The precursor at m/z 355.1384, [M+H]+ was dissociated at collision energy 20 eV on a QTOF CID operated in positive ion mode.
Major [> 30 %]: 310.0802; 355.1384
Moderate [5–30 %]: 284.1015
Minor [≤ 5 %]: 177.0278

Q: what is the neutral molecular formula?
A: C16H17F3N4O2
Q: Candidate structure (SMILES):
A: CCNC(=O)c1ccc(C)c(NC(=O)c2cnn(CC(F)(F)F)c2)c1
Q: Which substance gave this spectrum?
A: N-[5-(ethylcarbamoyl)-2-methylphenyl]-1-(2,2,2-trifluoroethyl)-1H-pyrazole-4-carboxamide
